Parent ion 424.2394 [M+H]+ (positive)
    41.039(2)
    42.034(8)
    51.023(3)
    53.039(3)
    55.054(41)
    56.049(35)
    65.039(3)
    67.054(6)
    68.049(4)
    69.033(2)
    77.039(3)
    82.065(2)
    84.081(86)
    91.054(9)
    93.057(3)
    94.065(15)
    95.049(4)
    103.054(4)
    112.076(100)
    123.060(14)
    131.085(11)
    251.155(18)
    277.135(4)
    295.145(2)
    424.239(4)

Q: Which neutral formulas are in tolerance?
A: C25H30FN3O2 (-0.2 ppm), C16H32F2N7O2P (-0.5 ppm), C28H29N3O (+2.5 ppm), C20H30F5N3O (+2.9 ppm); 35 CHNOPSFCl formulas within 5 ppm
Q: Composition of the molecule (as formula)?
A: C25H30FN3O2
Q: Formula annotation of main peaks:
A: 251.155 C14H20FN2O+; 112.076 C6H10NO+; 84.081 C5H10N+; 56.049 C3H6N+; 55.054 C4H7+
Q: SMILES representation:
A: Cc1ccc(CNC(=O)C2CCN(C(=O)NC3CC(c4ccccc4)C3)CC2)cc1F
Q: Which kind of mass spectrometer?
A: Orbitrap ID-X, MSn scans merged into one pseudo-MS2
Q: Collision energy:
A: stepped or merged NCE 20/30/40/60
